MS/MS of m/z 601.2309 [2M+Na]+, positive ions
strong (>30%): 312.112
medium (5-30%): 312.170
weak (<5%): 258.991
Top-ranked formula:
C18H15N3O
PRECURSOR_FORMULA:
C36H30N6NaO2+
What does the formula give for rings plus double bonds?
13
MS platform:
Bruker timsTOF Pro 2
Which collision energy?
20 eV
CCS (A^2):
236.7
